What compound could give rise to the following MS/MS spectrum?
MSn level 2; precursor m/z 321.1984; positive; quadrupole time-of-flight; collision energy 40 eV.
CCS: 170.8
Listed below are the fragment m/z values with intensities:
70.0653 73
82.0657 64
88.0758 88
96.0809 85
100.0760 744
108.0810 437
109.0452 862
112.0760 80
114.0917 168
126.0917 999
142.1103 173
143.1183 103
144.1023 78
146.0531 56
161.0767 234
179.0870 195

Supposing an [M+H]+ ion, M works out to 321.1984 - 1.0073 = 320.1911 Da.
Only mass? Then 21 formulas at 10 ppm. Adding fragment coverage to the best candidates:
C15H26F2N2O3 -0.1 ppm, 70%
C10H24N8O4 -2.9 ppm, 70%
C18H25FN2O2 +3.5 ppm, 100%
C11H22F2N8O +8.3 ppm, 89%
C13H28N4O3S +9.1 ppm, 70%
Fragment-based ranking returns C18H25FN2O2; error = +3.5 ppm, RDBE = 7.
Explaining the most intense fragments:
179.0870 C11H12FO+, loss of C7H14N2O
161.0767 C11H10F+, loss of C7H16N2O2
142.1103 C7H14N2O+, loss of C11H12FO
126.0917 C7H12NO+, loss of C11H14FNO
109.0452 C7H6F+, loss of C11H20N2O2; fluorobenzyl
108.0810 C7H10N+, loss of C11H16FNO2
100.0760 C5H10NO+, loss of C13H16FNO
Matched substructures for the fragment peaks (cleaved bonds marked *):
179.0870 *C(=O)CC(C)Cc1cccc(F)c1
142.1103 *N1CC(N2CCC(O)C2)C1
109.0452 *Cc1cccc(F)c1
100.0760 *C(*)N1CCC(O)C1
Taken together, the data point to 4-(3-fluorophenyl)-1-{3-[(3R)-3-hydroxypyrrolidin-1-yl]azetidin-1-yl}-3-methylbutan-1-one (C18H25FN2O2; CC(CC(=O)N1CC(N2CCC(O)C2)C1)Cc1cccc(F)c1).
